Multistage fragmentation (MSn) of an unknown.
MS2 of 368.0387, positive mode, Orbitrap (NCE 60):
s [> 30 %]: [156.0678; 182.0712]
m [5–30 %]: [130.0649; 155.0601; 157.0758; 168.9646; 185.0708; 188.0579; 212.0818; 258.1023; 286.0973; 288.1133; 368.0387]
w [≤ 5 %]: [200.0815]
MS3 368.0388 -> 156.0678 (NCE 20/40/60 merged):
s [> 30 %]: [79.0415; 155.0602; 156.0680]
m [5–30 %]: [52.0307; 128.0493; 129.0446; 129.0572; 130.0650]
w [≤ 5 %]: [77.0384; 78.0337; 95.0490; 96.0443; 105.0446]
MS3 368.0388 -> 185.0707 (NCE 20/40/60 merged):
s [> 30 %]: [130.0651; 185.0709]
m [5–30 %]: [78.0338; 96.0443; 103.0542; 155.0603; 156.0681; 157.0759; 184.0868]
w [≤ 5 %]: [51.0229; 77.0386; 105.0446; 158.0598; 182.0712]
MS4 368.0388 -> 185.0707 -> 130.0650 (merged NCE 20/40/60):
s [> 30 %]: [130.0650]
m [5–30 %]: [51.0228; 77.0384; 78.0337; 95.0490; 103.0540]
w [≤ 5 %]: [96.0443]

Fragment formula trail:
C18H15BrN3O+ -(C8H7BrNO)-> C10H8N2+
C18H15BrN3O+ -(C7H6BrN)-> C11H9N2O+ -(C2HNO)-> C9H8N+
Q: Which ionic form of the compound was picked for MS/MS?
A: [M+H]+
Q: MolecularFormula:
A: C18H14BrN3O
Q: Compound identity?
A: N-[(2-BROMOPHENYL)METHYL]-[2,3'-BIPYRIDINE]-5-CARBOXAMIDE
Q: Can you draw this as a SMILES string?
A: O=C(NCc1ccccc1Br)c1ccc(-c2cccnc2)nc1
